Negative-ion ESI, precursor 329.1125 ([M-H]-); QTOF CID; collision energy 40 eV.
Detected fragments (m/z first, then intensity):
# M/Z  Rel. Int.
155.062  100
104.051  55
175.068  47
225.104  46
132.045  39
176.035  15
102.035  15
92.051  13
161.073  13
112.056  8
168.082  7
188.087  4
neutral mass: 330.1191
fragments: 155.062 C10H7N2-, 132.045 C8H6NO-, 104.051 C7H6N-
formula: C15H17F3N2O3
rdbe: 7
smiles: O=C(O)c1cccc(CNC(=O)N2CCCC(C(F)(F)F)C2)c1
